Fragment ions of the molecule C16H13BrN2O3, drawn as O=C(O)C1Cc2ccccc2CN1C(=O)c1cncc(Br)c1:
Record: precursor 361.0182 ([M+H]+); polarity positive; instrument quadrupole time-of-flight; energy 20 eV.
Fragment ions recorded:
| m/z | rel. int. | ion |
|---|---|---|
| 361.0200 | 100 | C16H14BrN2O3+ |
| 176.0716 | 81 | C10H10NO2+ |
| 185.9560 | 22 | C6H5BrNO+ |
| 238.1140 | 4 |  |
| 183.9397 | 3 | C6H3BrNO+ |
| 132.0831 | 3 | C9H10N+ |
| 209.1075 | 2 | C14H13N2+ |
Collision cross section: 179.0
